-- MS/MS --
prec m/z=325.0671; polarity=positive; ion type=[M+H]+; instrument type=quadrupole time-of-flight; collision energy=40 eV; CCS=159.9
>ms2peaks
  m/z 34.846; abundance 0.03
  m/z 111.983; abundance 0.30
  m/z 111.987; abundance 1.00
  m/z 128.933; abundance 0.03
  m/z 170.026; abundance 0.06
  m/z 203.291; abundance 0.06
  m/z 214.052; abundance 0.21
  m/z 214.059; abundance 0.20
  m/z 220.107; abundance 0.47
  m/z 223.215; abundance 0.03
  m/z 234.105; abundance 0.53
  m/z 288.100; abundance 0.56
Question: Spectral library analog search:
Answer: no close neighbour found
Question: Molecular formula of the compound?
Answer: C14H16N2O3S2
Question: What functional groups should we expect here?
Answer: amide; sulfone; benzene ring; thiazole
Question: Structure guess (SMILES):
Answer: CCN(C(=O)c1cscn1)c1ccccc1S(=O)(=O)CC
